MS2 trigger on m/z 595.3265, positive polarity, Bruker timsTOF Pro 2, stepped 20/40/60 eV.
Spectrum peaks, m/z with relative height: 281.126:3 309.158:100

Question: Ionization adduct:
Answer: [2M+Na]+
Question: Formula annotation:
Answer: C17H22N2O2
Question: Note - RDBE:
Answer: 8
Question: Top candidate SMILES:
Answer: NC(=O)C1CCCC1NC(=O)c1ccc(C2CCC2)cc1
